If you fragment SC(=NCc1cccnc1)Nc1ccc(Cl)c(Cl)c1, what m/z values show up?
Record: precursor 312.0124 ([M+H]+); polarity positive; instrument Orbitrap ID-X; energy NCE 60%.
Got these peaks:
abundant (over 30%): 93.057 [C6H7N+]
less abundant (5 to 30%): 92.049 [C6H6N+],109.076,151.032 [C7H7N2S+]
low abundance (up to 5%): 80.049 [C5H6N+],126.037
